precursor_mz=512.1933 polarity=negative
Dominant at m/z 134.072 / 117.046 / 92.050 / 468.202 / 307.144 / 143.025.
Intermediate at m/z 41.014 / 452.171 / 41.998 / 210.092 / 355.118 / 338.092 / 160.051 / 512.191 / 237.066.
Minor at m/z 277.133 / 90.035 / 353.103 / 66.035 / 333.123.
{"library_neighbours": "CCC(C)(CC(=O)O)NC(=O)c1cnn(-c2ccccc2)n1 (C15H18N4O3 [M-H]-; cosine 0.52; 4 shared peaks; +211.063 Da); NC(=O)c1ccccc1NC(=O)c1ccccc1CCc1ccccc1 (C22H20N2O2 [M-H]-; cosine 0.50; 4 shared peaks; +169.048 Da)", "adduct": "[M-H]-", "candidate_formulas": "C28H27N5O5 (-1.3 ppm), C21H29F6N5OS (+1.7 ppm), C21H33F2NO11 (-3.1 ppm), C14H33F2N7O9S (-4.4 ppm); 166 CHNOPSFCl formulas within 5 ppm", "formula": "C28H27N5O5", "fragments": "468.202 C27H26N5O3-; 307.144 C19H19N2O2-; 134.072 C7H8N3-; 117.046 C7H5N2-; 92.050 C6H6N-", "neutral_losses": "CO2 (carbon dioxide) to 468.202", "groups": "carboxylic acid, amide, methoxy, benzene ring, pyridine", "name": "Avoralstat", "smiles": "C=Cc1cc(C(=O)Nc2ccc(C(=N)N)cc2)c(-c2ccc(C(=O)NCC3CC3)nc2C(=O)O)cc1OC", "instrument": "Orbitrap ID-X, MSn scans merged into one pseudo-MS2", "collision_energy": "NCE 20/30/40/60 merged"}
